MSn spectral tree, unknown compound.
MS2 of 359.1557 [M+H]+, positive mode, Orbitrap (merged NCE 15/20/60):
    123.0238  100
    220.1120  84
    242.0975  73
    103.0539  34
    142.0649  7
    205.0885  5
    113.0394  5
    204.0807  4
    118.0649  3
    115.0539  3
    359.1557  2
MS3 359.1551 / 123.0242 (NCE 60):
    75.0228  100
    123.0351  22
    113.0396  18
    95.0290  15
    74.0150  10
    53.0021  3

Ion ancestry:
C23H20FN2O+, minus C16H16N2 gives C7H4FO+
formula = C23H19FN2O
smiles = O=C(NCC(c1ccccc1)c1c[nH]c2ccccc12)c1ccc(F)cc1
name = 4-fluoro-N-[2-(1H-indol-3-yl)-2-phenylethyl]benzamide
